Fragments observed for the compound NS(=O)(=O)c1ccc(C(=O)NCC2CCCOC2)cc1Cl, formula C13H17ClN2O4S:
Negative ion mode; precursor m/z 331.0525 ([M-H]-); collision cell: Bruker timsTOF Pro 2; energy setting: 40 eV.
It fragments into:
strong (>30%): 126.012 267.091
medium (5-30%): 90.035 77.966
weak (<5%): 231.115
